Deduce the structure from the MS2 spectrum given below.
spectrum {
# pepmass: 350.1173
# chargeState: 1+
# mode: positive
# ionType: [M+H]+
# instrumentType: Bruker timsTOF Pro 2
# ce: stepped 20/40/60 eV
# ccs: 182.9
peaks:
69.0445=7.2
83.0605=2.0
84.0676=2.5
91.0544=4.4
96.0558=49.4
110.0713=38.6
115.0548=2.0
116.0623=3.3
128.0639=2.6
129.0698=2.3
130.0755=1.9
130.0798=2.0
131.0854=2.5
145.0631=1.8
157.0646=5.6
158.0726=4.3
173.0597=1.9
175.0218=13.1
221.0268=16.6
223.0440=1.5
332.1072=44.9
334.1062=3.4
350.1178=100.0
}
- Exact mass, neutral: 349.1096
- Elemental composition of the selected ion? C16H20N3O4S+
- Which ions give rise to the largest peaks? 332.1072 C16H18N3O3S+, 221.0268 C11H9O3S+, 175.0218 C10H7OS+, 157.0646 C11H9O+, 110.0713 C5H8N3+, 96.0558 C4H6N3+, 91.0544 C7H7+, 69.0445 C3H5N2+
- Can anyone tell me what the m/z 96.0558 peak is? C4H6N3+
- Which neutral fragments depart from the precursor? H2O (water) to 332.1072
- Any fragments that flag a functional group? 91.0544 = benzyl/tropylium
- Best-fit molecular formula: C16H19N3O4S
- Equivalents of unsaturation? 9
- What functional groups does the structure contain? carboxylic acid, aniline nitrogen, sulfonamide, benzene ring, pyrazole
- Molecular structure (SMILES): CCn1cc(NS(=O)(=O)c2cc(C(=O)O)cc3c2CCCC3)cn1
